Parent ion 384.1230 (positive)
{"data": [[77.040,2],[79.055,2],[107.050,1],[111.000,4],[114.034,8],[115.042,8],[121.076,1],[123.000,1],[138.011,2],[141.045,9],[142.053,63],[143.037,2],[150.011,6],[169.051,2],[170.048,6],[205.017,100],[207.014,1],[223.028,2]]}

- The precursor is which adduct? [M+H]+
- Formula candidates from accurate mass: C19H18ClN5O2 (+2.1 ppm), C14H16ClF2N9 (-7.3 ppm), C11H19ClFN7O5 (+9.7 ppm); 131 CHNOPSFCl formulas within 10 ppm
- What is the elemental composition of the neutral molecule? C19H18ClN5O2
- What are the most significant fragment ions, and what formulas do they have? 205.017 C10H6ClN2O+; 142.053 C9H6N2+; 141.045 C9H5N2+; 111.000 C6H4Cl+
- Predicted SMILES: Cc1nnc(C23CCC2CCN3C(=O)c2ccn(-c3cccc(Cl)c3)n2)o1
- MS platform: Bruker timsTOF Pro 2
- Energy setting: 60 eV
- Collision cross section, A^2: 195.5
